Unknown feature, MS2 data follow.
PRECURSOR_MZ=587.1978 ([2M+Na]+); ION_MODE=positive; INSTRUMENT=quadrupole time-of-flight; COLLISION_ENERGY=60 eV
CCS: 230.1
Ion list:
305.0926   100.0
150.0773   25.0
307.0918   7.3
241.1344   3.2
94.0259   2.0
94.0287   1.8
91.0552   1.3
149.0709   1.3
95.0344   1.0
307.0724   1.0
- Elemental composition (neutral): C13H18N2O3S
- Resolved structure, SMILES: NC(=O)C1CCCN(S(=O)(=O)Cc2ccccc2)C1
